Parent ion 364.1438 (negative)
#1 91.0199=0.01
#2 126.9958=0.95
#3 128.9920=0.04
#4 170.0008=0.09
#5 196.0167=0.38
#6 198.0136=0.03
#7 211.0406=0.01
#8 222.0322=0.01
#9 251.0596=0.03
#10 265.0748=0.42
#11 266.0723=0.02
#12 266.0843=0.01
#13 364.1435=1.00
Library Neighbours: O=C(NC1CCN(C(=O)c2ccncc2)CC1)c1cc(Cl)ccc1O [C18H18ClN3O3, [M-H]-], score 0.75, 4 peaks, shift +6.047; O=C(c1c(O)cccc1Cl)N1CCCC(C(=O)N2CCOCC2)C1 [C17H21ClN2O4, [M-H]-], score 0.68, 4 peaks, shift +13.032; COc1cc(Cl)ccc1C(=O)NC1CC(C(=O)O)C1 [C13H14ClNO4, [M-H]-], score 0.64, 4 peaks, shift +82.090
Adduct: [M-H]-
Formula: C18H24ClN3O3
Fragments: 265.0748 C13H14ClN2O2-; 196.0167 C9H7ClNO2-; 170.0008 C7H5ClNO2-; 126.9958 C6H4ClO-
Smiles: O=C(NC1CCN(CC(=O)N2CCCC2)CC1)c1cc(Cl)ccc1O
Instrument: Bruker timsTOF Pro 2
Collision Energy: 40 eV
Ccs: 195.1
